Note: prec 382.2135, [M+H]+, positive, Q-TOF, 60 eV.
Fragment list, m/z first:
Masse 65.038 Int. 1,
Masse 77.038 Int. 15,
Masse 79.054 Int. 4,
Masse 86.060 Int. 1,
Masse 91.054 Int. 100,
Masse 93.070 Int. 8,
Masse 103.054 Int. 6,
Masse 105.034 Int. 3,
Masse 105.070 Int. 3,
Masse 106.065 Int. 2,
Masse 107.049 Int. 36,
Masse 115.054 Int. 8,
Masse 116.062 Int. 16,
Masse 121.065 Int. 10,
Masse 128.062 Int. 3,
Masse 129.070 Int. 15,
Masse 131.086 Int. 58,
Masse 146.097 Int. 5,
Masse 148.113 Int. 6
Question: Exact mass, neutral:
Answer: 381.2052
Question: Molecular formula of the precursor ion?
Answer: C22H28N3O3+
Question: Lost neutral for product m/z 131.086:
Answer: C12H17N3O3
Question: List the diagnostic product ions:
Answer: 91.054 = benzyl/tropylium, 77.038 = phenyl
Question: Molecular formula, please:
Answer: C22H27N3O3
Question: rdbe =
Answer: 11
Question: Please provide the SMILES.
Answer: c1ccc(C2CCN(C(=O)NCc3cccc(OCC(=O)NCC)c3)C2)cc1
